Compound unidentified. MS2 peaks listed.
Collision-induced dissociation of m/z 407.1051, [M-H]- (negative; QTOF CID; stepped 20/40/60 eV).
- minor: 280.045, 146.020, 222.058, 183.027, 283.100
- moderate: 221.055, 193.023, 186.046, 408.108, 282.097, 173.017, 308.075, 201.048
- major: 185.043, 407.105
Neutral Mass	408.1119
Precursor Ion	C20H18F3N2O2S-
Fragments	308.075 C18H14NO2S-; 221.055 C8H8F3N2O2-; 193.023 C6H4F3N2O2-; 185.043 C12H9S-; 173.017 C6H3F2N2O2-
Formula	C20H19F3N2O2S
Rdbe	11
Groups	amide; benzene ring; pyrrolidine; thiophene; trifluoromethyl
Smiles	O=C(NCC(F)(F)F)C1CCCN1C(=O)c1cc2c(s1)-c1ccccc1CC2
